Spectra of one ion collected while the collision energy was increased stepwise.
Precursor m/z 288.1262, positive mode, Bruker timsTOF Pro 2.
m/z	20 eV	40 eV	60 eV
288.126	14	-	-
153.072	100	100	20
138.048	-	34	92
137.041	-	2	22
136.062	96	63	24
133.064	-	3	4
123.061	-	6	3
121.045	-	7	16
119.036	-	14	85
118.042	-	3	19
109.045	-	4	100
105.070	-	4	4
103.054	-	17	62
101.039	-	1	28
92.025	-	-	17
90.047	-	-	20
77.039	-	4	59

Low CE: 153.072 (C9H10FO+) most intense. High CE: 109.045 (C7H6F+) most intense.
{"adduct": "[M+H]+", "fragments": "153.072 C9H10FO+; 137.041 C8H6FO+; 136.062 C5H6N5+; 121.045 C8H6F+; 119.036 C5H3N4+; 109.045 C7H6F+; 103.054 C8H7+; 77.039 C6H5+", "formula": "C14H14FN5O", "smiles": "COc1ccc(C(C)Nc2ncnc3nc[nH]c23)cc1F", "name": "N-[1-(3-fluoro-4-methoxyphenyl)ethyl]-7H-purin-6-amine"}
